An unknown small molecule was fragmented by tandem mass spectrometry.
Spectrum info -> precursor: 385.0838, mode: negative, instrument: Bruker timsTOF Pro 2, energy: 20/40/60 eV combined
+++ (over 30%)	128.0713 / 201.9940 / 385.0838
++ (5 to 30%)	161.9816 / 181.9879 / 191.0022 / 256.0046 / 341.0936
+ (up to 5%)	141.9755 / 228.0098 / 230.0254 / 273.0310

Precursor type [M-H]-; M(neutral) = 385.0838 + 1.0073 = 386.0911 Da.
185 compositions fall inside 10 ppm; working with C17H17F3N2O3S (-0.3 ppm; RDBE 9).
Here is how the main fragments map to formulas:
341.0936 C16H16F3N2OS-, loss of carbon dioxide (CO2)
256.0046 C11H5F3NOS-, loss of C6H11NO2
228.0098 C10H5F3NS-, loss of C7H11NO3
201.9940 C8H3F3NS-, loss of C9H13NO3
181.9879 C8H2F2NS-, loss of C9H14FNO3
161.9816 C8HFNS-, loss of C9H15F2NO3
128.0713 C6H10NO2-, loss of C11H6F3NOS
Assigned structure O=C(O)C1CCCN(C(=O)CCc2nc3cc(C(F)(F)F)ccc3s2)C1; molecular formula C17H17F3N2O3S.
